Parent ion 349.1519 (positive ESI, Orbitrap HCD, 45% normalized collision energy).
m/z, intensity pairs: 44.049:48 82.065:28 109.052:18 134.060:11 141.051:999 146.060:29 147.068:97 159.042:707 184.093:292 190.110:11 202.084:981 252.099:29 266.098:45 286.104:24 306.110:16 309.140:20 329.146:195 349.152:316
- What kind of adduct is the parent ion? [M+H]+
- Which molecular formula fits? C19H19F3N2O
- Best-matching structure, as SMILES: C1C2CC(CN(Cc3cccc(C(F)(F)F)c3)C2)c2cccc(=O)n21
